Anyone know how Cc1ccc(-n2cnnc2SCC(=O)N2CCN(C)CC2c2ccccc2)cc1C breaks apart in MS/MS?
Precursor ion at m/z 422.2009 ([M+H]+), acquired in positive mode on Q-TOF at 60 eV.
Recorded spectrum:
164.0533 999 C9H10NS+
174.1032 745 C10H12N3+
218.0755 723 C11H12N3S+
116.0170 288 C4H6NOS+
160.1015 287
159.0922 283 C10H11N2+
246.0698 244 C12H12N3OS+
134.0971 219 C9H12N+
191.0648 199 C10H11N2S+
156.0810 193 C11H10N+
105.0704 163 C8H9+
157.0818 157
145.0791 150 C6H13N2S+
203.0511 134 C12H11OS+
185.0950 123
186.1025 101
CCS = 202.0
